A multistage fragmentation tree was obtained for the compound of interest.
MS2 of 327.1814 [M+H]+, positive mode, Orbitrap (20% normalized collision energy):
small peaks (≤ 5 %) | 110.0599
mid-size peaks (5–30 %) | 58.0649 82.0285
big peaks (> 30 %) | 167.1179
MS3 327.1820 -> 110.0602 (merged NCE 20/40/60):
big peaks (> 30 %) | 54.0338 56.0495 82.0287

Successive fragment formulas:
C18H23N4O2+ -(C12H15N3O)-> C6H8NO+
Proposed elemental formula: C18H22N4O2. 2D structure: CCc1nocc1CN(C)C(C)c1nnc(-c2cccc(C)c2)o1. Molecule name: [(3-ethyl-1,2-oxazol-4-yl)methyl](methyl){1-[5-(3-methylphenyl)-1,3,4-oxadiazol-2-yl]ethyl}amine.
